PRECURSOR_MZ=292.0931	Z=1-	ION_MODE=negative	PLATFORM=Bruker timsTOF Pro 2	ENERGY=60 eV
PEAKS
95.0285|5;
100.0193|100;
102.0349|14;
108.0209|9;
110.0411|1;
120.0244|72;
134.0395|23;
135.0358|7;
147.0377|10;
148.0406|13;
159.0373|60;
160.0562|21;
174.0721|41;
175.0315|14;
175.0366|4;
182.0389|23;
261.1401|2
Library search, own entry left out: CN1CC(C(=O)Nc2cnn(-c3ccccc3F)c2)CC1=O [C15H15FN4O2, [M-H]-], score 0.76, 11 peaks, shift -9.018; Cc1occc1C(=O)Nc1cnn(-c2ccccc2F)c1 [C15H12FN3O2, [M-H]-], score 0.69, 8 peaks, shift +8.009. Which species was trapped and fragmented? [M-H]-. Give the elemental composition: C14H16FN3OS. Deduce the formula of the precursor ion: C14H15FN3OS-. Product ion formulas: 182.0389 C7H8N3OS-; 159.0373 C9H4FN2-; 108.0209 C4H2N3O-. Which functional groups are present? amide, thioether, benzene ring, pyrazole, aryl fluoride. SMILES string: n1cc(NC(=O)CC(C)SC)cn1-c1ccccc1F. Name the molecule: N-[1-(2-fluorophenyl)-1H-pyrazol-4-yl]-3-(methylsulfanyl)butanamide.
